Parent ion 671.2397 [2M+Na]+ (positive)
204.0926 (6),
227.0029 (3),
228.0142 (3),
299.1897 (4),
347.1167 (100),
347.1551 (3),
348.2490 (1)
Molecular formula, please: C14H20N4O3S
MS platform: Bruker timsTOF Pro 2
Which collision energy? 40 eV
Collision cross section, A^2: 248.3
